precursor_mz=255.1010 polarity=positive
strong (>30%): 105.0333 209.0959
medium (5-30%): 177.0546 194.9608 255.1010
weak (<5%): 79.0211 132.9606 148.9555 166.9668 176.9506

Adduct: [M+H]+
Candidate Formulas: C10H15N4O2P (+1.8 ppm), C16H14O3 (-2.2 ppm), C11H23ClS2 (+3.0 ppm); 12 CHNOPSFCl formulas within 5 ppm
Formula: C16H14O3
Precursor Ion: C16H15O3+
Fragments: 209.0959 C15H13O+; 177.0546 C10H9O3+; 105.0333 C7H5O+
Diagnostic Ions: 105.0333 = benzoyl
Class: Benzophenones
Smiles: CC(C(=O)O)c1cccc(C(=O)c2ccccc2)c1
Instrument: Orbitrap ID-X
Collision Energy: NCE 20%
